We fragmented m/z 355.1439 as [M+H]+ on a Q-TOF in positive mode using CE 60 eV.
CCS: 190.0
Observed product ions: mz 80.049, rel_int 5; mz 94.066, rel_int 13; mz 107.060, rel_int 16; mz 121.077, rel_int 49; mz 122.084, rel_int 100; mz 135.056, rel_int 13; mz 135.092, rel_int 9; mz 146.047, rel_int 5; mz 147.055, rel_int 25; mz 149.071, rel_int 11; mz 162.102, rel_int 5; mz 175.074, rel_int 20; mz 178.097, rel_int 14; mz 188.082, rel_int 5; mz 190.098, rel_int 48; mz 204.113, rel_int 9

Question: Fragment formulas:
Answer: 190.098 C10H12N3O+, 122.084 C7H10N2+, 121.077 C7H9N2+
Question: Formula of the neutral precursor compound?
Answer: C15H22N4O4S
Question: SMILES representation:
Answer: CN(C)c1ccc(C(=O)N2CC(S(=O)(=O)N3CCOCC3)C2)cn1
